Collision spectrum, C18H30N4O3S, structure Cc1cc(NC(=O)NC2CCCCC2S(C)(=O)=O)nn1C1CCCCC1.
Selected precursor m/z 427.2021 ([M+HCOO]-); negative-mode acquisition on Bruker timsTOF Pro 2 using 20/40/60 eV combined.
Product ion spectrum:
```
    78.986:88 <CH3O2S->
    202.053:271 <C8H12NO3S->
    221.141:627 <C11H17N4O->
    381.197:999 <C18H29N4O3S->
```
CCS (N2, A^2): 215.1
